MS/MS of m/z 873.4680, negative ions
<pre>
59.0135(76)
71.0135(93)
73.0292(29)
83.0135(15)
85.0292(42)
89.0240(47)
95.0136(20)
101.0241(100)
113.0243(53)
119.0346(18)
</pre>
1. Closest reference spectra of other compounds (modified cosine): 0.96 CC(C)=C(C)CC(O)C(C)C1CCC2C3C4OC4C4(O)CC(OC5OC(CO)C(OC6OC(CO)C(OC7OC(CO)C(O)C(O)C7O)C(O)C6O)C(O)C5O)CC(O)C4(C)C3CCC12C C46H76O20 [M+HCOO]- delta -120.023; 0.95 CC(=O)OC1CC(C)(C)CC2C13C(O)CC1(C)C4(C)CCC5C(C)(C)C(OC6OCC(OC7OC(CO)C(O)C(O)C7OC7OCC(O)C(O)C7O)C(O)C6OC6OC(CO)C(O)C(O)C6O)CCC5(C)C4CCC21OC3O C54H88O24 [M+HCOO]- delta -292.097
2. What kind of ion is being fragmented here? [M-H]-
3. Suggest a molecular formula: C40H74O20
4. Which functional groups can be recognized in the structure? carboxylic acid; alcohol; glycoside; long alkyl chain
5. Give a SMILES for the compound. CC(CCCCCC(CCCCCCCCCCCC(CC(=O)O)OC1OC(CO)C(O)C(O)C1O)OC1OC(CO)C(O)C(O)C1O)OC1OC(CO)C(O)C(O)C1O
6. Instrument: Orbitrap ID-X
7. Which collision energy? stepped or merged NCE 20/30/45/60
